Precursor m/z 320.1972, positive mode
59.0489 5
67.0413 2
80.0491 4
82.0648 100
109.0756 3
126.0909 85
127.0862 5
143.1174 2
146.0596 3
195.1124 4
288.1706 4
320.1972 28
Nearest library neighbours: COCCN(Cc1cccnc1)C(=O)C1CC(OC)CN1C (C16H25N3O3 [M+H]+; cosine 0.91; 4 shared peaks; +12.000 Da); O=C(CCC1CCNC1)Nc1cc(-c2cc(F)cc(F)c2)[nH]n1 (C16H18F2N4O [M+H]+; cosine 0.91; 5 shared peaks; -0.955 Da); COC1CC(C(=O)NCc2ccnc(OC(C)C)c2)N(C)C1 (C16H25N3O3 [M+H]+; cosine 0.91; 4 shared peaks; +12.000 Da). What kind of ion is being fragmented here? [M+H]+. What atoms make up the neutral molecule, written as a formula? C17H25N3O3. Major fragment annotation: 288.1706 C16H22N3O2+, 195.1124 C10H15N2O2+, 146.0596 C9H8NO+, 127.0862 C6H11N2O+, 126.0909 C7H12NO+, 82.0648 C5H8N+, 80.0491 C5H6N+, 59.0489 C3H7O+. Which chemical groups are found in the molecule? amide, methoxy, secondary amine, benzene ring, pyrrolidine. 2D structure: COC(C)C(=O)Nc1cccc(NC(=O)CCC2CCNC2)c1. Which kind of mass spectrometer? Orbitrap ID-X. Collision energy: NCE 20/30/60 merged.
